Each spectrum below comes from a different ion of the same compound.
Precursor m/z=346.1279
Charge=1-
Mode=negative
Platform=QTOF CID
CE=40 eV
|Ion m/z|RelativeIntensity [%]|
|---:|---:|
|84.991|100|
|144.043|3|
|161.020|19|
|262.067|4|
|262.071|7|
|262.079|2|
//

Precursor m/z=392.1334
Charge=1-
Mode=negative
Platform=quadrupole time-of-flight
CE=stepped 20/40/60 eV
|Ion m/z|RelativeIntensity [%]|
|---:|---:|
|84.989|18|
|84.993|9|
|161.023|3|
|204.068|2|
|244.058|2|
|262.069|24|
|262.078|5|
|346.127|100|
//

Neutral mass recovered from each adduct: 347.1352 from 346.1279 as [M-H]-, 347.1352 from 392.1334 as [M+HCOO]-.
{"formula": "C16H20F3NO4", "fragments": "from the [M-H]- precursor, 262.071 C11H11F3NO3-; 84.991 CF3O-", "smiles": "CC(NC(=O)COCC1CCOC1)c1ccc(OC(F)(F)F)cc1"}
